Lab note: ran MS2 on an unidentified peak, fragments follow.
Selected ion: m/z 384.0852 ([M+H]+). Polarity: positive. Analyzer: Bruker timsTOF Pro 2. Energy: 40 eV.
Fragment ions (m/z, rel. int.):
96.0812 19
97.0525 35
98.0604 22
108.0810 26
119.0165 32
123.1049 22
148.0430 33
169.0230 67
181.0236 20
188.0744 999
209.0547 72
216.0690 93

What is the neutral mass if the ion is [M+H]+? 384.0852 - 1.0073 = 383.0779 Da.
Mass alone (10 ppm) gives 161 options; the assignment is C16H18FN3O3S2, error +1.5 ppm, RDBE 9.
MS2 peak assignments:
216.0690 C9H14NO3S+, loss of C7H5FN2S
188.0744 C8H14NO2S+, loss of C8H5FN2OS
169.0230 C7H6FN2S+, loss of C9H13NO3S
148.0430 C5H10NO2S+, loss of C11H9FN2OS
119.0165 C4H7O2S+, loss of C12H12FN3OS
97.0525 C5H7NO+, loss of C11H12FN2O2S2
Substructures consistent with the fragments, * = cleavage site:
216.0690 *C(=O)CN(C1CC1)C1CCS(=O)(=O)C1
188.0744 *CN(C1CC1)C1CCS(=O)(=O)C1
169.0230 *Nc1nc2ccc(F)cc2s1
148.0430 *CN(*)C1CCS(=O)(=O)C1
It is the C16H18FN3O3S2 compound drawn as O=C(CN(C1CC1)C1CCS(=O)(=O)C1)Nc1nc2ccc(F)cc2s1.
